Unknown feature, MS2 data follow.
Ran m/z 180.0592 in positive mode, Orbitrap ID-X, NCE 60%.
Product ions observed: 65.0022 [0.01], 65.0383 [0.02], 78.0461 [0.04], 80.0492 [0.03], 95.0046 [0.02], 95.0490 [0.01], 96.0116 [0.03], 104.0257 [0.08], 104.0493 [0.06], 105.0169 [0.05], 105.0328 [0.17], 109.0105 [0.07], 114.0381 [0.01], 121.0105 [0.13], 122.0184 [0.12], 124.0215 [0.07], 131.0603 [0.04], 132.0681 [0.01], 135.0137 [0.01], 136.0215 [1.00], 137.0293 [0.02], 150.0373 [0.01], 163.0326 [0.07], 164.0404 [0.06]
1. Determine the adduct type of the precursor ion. [M+H]+
2. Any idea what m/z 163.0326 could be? C8H7N2S+
3. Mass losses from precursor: H3N (ammonia) to 163.0326
4. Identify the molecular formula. C8H9N3S
5. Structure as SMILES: Cn1c(=NN)sc2ccccc21
6. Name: Besthorn's hydrazone
